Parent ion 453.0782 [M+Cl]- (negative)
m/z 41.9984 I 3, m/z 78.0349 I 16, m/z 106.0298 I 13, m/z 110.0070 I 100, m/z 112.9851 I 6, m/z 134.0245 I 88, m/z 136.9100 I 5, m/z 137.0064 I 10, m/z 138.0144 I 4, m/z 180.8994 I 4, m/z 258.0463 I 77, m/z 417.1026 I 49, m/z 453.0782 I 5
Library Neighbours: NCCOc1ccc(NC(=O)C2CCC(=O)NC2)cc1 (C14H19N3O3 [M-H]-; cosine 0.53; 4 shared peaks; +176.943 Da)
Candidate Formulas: C10H18F4N10S2 (-1.3 ppm), C22H18N4O3S (-2.8 ppm), C18H20F2O9 (+3.0 ppm), C13H25F2N4O3PS2 (+3.4 ppm), C19H19ClF4N2O2 (+4.0 ppm); 113 CHNOPSFCl formulas within 5 ppm
Formula: C22H18N4O3S
Precursor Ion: C22H18ClN4O3S-
Fragments: 417.1026 C22H17N4O3S-, 137.0064 C7H5OS-, 134.0245 C7H4NO2-, 110.0070 C5H4NS-, 106.0298 C6H4NO-, 78.0349 C5H4N-
Groups: amide; thioether; benzene ring; pyridine
Name: N-{4-[(5-PHENYL-1,3,4-OXADIAZOL-2-YL)METHOXY]PHENYL}-2-(PYRIDIN-4-YLSULFANYL)ACETAMIDE
Smiles: O=C(CSc1ccncc1)Nc1ccc(OCc2nnc(-c3ccccc3)o2)cc1
Instrument: Orbitrap ID-X, MSn scans merged into one pseudo-MS2
Collision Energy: NCE 15/20/40/60 merged
